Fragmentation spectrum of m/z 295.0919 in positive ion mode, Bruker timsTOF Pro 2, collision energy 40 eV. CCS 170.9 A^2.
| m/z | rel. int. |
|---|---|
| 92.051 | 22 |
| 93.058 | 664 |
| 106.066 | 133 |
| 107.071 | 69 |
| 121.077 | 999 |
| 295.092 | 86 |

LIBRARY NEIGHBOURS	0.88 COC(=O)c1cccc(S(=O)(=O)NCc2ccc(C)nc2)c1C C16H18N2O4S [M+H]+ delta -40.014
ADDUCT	[M+H]+
FORMULA	C14H15FN2O2S
FRAGMENTS	107.071 C7H9N+
RDBE	8
SMILES	Cc1ccc(CNS(=O)(=O)c2ccc(F)c(C)c2)cn1
NAME	4-fluoro-3-methyl-N-[(6-methylpyridin-3-yl)methyl]benzene-1-sulfonamide
